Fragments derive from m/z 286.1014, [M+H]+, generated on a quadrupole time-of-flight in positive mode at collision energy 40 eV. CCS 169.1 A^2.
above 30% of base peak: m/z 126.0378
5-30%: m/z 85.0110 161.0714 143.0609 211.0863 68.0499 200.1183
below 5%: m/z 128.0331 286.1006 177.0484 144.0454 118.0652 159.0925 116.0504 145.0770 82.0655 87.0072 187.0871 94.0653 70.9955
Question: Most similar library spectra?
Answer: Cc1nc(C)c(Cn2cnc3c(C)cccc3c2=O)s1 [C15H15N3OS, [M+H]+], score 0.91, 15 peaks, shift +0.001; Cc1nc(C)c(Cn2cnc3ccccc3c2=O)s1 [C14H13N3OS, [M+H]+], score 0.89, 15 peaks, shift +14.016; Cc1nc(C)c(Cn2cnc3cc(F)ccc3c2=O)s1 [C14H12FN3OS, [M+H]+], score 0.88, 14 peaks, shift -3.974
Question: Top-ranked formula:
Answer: C15H15N3OS
Question: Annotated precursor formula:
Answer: C15H16N3OS+
Question: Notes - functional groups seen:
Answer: benzene ring, thiazole, pyrimidine
Question: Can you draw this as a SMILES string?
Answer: Cc1ccc2ncn(Cc3sc(C)nc3C)c(=O)c2c1
